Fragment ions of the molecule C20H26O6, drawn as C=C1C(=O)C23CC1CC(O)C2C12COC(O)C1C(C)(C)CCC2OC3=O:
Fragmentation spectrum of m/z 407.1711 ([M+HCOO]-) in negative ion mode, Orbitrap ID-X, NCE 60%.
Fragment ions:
44.998[100] [CHO2-] 229.159[2] [C16H21O-] 257.154[25] [C17H21O2-] 269.154[5] [C18H21O2-]
